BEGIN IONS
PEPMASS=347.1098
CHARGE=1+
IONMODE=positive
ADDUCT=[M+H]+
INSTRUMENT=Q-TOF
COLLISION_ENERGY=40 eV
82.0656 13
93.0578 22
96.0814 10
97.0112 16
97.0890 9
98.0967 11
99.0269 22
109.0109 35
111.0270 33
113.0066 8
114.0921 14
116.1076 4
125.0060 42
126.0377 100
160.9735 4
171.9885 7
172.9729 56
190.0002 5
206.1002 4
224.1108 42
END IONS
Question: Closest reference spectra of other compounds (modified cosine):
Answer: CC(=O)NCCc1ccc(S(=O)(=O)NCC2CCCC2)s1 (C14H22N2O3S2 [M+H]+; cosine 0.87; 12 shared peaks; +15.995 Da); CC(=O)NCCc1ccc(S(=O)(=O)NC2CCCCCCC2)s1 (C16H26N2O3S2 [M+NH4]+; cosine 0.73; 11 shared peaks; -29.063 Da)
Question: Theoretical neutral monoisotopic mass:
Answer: 346.1021
Question: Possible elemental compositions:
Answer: C14H22N2O4S2 (+1.2 ppm), C9H17F3N6O3S (-2.8 ppm), C16H23ClO4S (+5.7 ppm), C16H20F2O4S (-7.3 ppm); 93 CHNOPSFCl formulas within 10 ppm
Question: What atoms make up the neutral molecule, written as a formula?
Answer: C14H22N2O4S2
Question: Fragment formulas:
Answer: 172.9729 C6H5O2S2+, 126.0377 C6H8NS+, 114.0921 C6H12NO+, 111.0270 C6H7S+, 109.0109 C6H5S+, 99.0269 C5H7S+, 97.0112 C5H5S+, 82.0656 C5H8N+
Question: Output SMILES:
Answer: S(=O)(=O)(c1ccc(CCNC(C)=O)s1)N1CC(C)C(CO)C1
